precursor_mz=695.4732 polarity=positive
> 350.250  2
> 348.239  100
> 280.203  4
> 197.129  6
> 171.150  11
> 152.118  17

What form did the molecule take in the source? [2M+H]+
Write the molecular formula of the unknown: C18H29N5O2
What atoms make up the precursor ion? C36H59N10O4+
Name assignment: N-[2-(1-acetylpiperidin-4-yl)ethyl]-2-(1H-pyrazol-4-yl)piperidine-1-carboxamide
Q: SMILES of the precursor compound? CC(=O)N1CCC(CCNC(=O)N2CCCCC2c2cn[nH]c2)CC1
Instrument: Bruker timsTOF Pro 2
Collision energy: 40 eV
CCS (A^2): 271.7
